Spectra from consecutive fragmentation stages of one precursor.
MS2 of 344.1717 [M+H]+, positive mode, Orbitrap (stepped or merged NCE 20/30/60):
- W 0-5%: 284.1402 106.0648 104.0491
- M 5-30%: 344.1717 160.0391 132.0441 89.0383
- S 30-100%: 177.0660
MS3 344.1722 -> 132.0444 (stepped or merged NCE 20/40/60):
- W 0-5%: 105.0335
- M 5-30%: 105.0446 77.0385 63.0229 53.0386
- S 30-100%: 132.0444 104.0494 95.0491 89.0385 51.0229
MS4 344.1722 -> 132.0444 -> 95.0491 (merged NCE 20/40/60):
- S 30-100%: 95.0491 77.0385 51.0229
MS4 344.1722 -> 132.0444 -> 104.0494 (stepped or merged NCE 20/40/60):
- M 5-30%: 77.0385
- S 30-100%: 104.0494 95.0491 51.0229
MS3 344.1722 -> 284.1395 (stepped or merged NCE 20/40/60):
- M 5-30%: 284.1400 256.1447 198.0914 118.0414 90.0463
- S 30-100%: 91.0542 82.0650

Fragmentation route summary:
C17H22N5O3+ -(C9H16N4O2)-> C8H6NO+ -(CO)-> C7H6N+
C17H22N5O3+ -(CH4N2O)-> C16H18N3O2+
So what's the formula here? C17H21N5O3. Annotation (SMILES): c1(C2CCN(C(=O)c3ccc(CNC(N)=O)cc3)CC2)nc(C)no1.
